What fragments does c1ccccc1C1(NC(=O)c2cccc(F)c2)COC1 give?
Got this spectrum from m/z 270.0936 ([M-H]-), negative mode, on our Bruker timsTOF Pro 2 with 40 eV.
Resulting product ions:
minor (0-5%):
225.0613
intermediate (5-30%):
75.0242 109.0456
dominant (30-100%):
95.0302 137.0410
